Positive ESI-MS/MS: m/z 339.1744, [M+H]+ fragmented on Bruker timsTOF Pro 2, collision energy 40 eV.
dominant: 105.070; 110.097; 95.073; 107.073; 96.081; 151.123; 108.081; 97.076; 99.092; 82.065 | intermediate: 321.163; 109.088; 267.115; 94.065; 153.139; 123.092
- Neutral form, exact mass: 338.1664
- Precursor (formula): C17H27N2O3S+
- Formula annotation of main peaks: 151.123 C9H15N2+, 110.097 C7H12N+, 108.081 C7H10N+, 107.073 C7H9N+, 105.070 C8H9+, 97.076 C5H9N2+, 96.081 C6H10N+, 95.073 C6H9N+
- What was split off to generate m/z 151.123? C8H12O3S
- Top-ranked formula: C17H26N2O3S
- Suggested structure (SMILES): O=S(=O)(CCc1ccccc1)N1CCN(CC(O)C2CC2)CC1
- Identity: 1-cyclopropyl-2-[4-(2-phenylethanesulfonyl)piperazin-1-yl]ethan-1-ol
